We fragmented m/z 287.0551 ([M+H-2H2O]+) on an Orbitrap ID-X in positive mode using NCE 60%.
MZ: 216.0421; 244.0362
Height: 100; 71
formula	C15H14O8
class	Benzopyrans / 1-benzopyrans
smiles	c12cc(O)c(O)c(C(=O)OC)c1c(=O)c1c(o2)CC(C)(O)OC1
